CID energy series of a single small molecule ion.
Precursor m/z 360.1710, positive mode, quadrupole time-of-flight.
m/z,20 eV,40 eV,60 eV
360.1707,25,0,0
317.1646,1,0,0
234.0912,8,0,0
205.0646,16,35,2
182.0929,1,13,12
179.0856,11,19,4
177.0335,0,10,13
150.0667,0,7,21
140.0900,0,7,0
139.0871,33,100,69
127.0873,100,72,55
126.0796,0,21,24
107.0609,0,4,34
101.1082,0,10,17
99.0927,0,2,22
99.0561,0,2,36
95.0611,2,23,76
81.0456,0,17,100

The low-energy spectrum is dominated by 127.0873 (C6H11N2O+), the high-energy spectrum by 81.0456 (C4H5N2+).
What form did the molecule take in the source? [M+H]+
Best-fit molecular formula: C14H25N5O4S
Molecular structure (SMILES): COCCn1cc(CNC(=O)N2CCCN(S(C)(=O)=O)CC2)cn1
